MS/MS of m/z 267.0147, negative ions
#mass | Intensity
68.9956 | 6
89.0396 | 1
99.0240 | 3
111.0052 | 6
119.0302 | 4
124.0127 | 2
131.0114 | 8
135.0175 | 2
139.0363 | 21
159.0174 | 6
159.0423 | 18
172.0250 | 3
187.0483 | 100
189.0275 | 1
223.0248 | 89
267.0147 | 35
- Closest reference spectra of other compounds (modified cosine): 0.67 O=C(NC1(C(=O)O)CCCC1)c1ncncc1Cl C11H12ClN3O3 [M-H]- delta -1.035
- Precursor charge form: [M-H]-
- What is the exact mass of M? 268.0226
- MolecularFormula: C9H8ClF3N2O2
- Major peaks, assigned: 223.0248 C8H7ClF3N2-, 187.0483 C8H6F3N2-, 159.0174 C6H2F3N2-
- SMILES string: C(C(=O)O)n1nc(C(F)(F)F)c(Cl)c1C1CC1
- Which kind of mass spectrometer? Orbitrap ID-X, MSn scans merged into one pseudo-MS2
- CE: merged NCE 15/20/40/60
